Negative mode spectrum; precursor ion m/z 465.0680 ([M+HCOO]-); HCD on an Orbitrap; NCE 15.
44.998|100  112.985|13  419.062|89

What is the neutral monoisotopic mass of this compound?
420.0699
Provide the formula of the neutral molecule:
C19H21IN2O
Give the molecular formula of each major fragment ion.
419.062 C19H20IN2O-
Which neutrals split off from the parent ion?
CH2O2 (formic acid from the adduct) to 419.062
Class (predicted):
Benzylpiperidines
Deduced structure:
O=C(NC1CCN(Cc2ccccc2)CC1)c1ccc(I)cc1
Exam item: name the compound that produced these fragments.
4-IBP
